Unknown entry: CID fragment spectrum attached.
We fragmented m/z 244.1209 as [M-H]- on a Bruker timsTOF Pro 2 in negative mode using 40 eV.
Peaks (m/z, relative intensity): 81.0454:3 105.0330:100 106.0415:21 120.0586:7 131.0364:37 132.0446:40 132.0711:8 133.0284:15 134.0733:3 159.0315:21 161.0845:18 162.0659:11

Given [M-H]-, one obtains M = 244.1209 + 1.0073 = 245.1282 Da.
With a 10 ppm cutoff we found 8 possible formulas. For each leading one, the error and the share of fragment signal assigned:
C12H15N5O +2.1 ppm, 97%
C9H16FN5O2 -2.6 ppm, 56%
C10H20N3O2P -4.6 ppm, 64%
In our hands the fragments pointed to C12H15N5O: +2.1 ppm, RDBE 8.
Key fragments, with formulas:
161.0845 C8H9N4-, loss of C4H5NO
159.0315 C7H3N4O-, loss of C5H11N
134.0733 C7H8N3-, loss of C5H6N2O
133.0284 C6H3N3O-, loss of C6H11N2
131.0364 C6H3N4-, loss of C6H11NO
120.0586 C6H6N3-, loss of C6H8N2O
106.0415 C5H4N3-, loss of C7H10N2O
For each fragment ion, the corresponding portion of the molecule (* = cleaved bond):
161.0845 *c1c[nH]nc1-c1cnn(CC)c1
159.0315 *C(=O)c1c[nH]nc1-c1cnn(*)c1
131.0364 *c1c[nH]nc1-c1cnn(*)c1
The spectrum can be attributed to N-cyclopropyl-1'-ethyl-1H,1'H-[3,4'-bipyrazole]-4-carboxamide, C12H15N5O, CCn1cc(-c2n[nH]cc2C(=O)NC2CC2)cn1.
